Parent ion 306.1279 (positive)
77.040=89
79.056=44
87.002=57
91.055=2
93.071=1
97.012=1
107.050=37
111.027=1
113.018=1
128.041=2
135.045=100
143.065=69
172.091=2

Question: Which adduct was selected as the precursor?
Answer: [M+H]+
Question: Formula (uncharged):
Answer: C15H19N3O2S
Question: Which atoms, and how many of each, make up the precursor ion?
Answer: C15H20N3O2S+
Question: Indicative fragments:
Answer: 77.040 = phenyl
Question: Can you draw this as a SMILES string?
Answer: CC(C)(C)c1nnc(CNC(=O)c2cccc(C)c2O)s1
Question: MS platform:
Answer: Bruker timsTOF Pro 2
Question: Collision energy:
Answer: 60 eV
Question: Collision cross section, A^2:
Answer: 176.0
